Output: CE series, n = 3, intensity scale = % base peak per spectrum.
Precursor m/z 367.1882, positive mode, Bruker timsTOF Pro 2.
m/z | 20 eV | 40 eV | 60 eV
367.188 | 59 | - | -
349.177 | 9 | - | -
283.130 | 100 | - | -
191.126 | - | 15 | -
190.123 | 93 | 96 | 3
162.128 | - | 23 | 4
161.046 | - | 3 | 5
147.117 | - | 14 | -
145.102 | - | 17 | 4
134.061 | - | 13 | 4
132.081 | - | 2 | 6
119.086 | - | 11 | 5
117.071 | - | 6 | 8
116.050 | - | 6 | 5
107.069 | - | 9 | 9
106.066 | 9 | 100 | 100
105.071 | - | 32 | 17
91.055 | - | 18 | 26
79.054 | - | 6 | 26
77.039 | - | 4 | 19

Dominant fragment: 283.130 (C14H15N6O+) at low energy, 106.066 (C7H8N+) at high energy.
{"adduct": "[M+H]+", "formula": "C19H22N6O2", "smiles": "CCC(C)C(=O)Nc1cccc(CNC(=O)c2nc3nccc(C)n3n2)c1"}
